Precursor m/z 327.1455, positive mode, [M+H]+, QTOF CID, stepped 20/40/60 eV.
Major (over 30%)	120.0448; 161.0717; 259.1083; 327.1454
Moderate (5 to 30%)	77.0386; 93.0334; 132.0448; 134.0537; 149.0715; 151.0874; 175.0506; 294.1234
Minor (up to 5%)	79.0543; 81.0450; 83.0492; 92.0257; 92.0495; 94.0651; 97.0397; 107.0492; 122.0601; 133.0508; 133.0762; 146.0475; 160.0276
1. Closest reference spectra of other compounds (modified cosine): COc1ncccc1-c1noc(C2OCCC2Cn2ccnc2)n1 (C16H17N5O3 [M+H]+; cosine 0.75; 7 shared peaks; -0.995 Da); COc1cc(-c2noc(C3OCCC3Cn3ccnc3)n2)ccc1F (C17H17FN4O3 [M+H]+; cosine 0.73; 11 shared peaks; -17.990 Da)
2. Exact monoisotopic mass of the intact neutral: 326.1379
3. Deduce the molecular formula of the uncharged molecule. C17H18N4O3
4. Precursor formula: C17H19N4O3+
5. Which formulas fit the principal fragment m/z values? 259.1083 C14H15N2O3+, 161.0717 C9H9N2O+, 120.0448 C7H6NO+
6. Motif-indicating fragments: 77.0386 = phenyl
7. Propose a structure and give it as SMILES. COc1ccccc1-c1noc(C2OCCC2Cn2ccnc2)n1
